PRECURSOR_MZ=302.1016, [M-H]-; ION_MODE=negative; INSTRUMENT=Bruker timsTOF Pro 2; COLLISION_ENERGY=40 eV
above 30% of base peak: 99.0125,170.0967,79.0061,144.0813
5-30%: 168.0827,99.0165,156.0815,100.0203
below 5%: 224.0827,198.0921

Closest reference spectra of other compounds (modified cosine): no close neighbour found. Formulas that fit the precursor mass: C9H22NO8P (+1.9 ppm), C14H16F3NO3 (+2.1 ppm), C11H20F3NO3S (-9.0 ppm); 43 CHNOPSFCl formulas within 10 ppm. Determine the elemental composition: C14H16F3NO3. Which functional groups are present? carboxylic acid, amide, benzene ring, trifluoromethyl. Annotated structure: CC(C)(C(=O)O)c1ccc(NC(=O)CCC(F)(F)F)cc1.
